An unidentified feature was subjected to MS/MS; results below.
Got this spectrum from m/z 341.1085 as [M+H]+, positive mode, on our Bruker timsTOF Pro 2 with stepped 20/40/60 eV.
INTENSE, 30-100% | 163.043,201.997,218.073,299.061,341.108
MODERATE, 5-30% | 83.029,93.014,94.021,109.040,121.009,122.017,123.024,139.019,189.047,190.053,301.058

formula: C14H17FN4O3S
groups: amide; sulfonamide; benzene ring; pyrazole; aryl fluoride
smiles: CC(C)NS(=O)(=O)c1ccc(F)c(C(=O)Nc2cnn(C)c2)c1
